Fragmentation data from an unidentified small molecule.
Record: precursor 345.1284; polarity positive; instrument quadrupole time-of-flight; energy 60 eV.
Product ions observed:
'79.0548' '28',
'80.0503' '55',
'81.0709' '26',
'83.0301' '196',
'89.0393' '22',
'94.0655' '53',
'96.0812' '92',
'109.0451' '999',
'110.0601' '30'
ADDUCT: [M+H]+
FORMULA: C15H21FN2O4S
SMILES: CNC(=O)CC1(O)CCCN(S(=O)(=O)c2cccc(F)c2C)C1
NAME: 2-[1-(3-fluoro-2-methylbenzenesulfonyl)-3-hydroxypiperidin-3-yl]-N-methylacetamide
